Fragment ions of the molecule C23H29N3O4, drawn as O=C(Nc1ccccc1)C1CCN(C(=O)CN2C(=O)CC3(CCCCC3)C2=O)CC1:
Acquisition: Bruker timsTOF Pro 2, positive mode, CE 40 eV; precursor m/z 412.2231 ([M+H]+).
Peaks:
319.166:2 291.172:11 208.098:16 205.134:13 180.103:100 152.108:35 144.081:7 123.081:6 112.076:36 109.102:10 109.065:2 95.086:7 94.066:2 84.081:11
CCS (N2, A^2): 191.7
